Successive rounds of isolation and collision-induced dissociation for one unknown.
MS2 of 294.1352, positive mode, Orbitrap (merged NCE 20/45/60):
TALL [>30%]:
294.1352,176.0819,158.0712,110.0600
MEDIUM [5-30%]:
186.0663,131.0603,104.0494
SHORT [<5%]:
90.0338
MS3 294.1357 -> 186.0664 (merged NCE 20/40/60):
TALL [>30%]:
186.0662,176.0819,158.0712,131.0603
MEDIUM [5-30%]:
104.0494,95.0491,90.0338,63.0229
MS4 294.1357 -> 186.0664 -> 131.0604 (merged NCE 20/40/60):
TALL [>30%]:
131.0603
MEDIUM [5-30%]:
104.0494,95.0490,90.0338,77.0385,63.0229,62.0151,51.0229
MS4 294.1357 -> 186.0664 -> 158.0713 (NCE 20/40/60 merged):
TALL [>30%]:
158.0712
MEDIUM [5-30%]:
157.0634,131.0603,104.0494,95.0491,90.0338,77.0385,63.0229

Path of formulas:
C16H16N5O+ -(C6H8N2)-> C10H8N3O+ -(C2HNO)-> C8H7N2+
C16H16N5O+ -(C6H8N2)-> C10H8N3O+ -(CO)-> C9H8N3+
Adduct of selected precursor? [M+H]+. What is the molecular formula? C16H15N5O. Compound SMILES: Cc1cc(NC(=O)c2cncc(-c3cnn(C)c3)c2)ccn1.
